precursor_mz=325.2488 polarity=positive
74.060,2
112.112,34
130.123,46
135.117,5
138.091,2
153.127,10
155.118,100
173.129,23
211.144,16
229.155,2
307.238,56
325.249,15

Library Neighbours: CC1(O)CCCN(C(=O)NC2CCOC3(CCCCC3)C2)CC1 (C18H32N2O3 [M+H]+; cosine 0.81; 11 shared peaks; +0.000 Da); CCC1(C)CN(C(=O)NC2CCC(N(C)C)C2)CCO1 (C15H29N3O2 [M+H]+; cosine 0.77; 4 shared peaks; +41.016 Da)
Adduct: [M+H]+
Neutral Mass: 324.2413
Candidate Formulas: C18H32N2O3 (+0.7 ppm), C16H34F2N2S (+1.4 ppm), C11H32N8OS (-1.4 ppm), C12H33N6O2P (+3.9 ppm); 6 CHNOPSFCl formulas within 5 ppm
Formula: C18H32N2O3
Fragments: 307.238 C18H31N2O2+, 155.118 C8H15N2O+, 130.123 C7H16NO+
Smiles: CN(CC1(O)CCCC1)C(=O)NC1CCOC2(CCCCC2)C1
Instrument: Orbitrap ID-X
Collision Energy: 20% (normalized)
